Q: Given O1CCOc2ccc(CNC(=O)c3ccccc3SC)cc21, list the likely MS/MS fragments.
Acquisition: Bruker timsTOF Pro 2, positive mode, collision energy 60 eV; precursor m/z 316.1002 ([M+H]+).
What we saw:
77.0385	62
78.0461	2
80.0501	3
91.0532	6
91.0570	3
93.0692	3
93.0721	3
95.0497	4
102.0482	2
103.0537	5
105.0336	40
106.0439	3
106.0662	4
121.0659	24
123.0446	100
130.0639	4
131.0486	4
149.0608	98
151.0216	3
151.0620	2
Ion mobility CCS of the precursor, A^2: 174.8
